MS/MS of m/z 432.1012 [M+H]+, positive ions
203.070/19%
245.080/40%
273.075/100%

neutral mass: 431.0936
candidate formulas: C22H19ClFNO5 (+0.8 ppm), C14H23ClFN3O7S (+2.3 ppm), C14H17N5O11 (+3.4 ppm), C27H9N7 (+4.6 ppm); 131 CHNOPSFCl formulas within 5 ppm
formula: C22H19ClFNO5
fragments: 273.075 C15H13O5+, 245.080 C14H13O4+, 203.070 C12H11O3+
smiles: CC(=O)Oc1cc(C)cc2oc(=O)c(CC(=O)NCc3c(F)cccc3Cl)c(C)c12
instrument: Orbitrap ID-X
collision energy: NCE 20%
